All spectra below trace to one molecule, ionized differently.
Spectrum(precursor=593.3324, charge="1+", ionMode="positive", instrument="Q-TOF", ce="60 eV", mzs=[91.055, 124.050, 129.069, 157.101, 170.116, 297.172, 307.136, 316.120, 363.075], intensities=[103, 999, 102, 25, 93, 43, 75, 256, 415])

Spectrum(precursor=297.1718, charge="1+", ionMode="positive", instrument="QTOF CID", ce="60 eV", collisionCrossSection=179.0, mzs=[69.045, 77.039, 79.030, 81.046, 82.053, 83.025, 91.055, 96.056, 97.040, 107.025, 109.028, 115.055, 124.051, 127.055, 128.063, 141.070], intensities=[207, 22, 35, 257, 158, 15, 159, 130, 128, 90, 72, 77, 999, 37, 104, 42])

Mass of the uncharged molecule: 296.1626 from 593.3324 as [2M+H]+, 296.1645 from 297.1718 as [M+H]+.
Formula: C17H20N4O. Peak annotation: from the [M+H]+ precursor, 124.051 C5H6N3O+; 91.055 C7H7+; 82.053 C4H6N2+; 81.046 C4H5N2+; 69.045 C3H5N2+. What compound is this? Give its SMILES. C1CCC12CN(C(=O)Nc1cnn(C)c1)C2c1ccccc1.
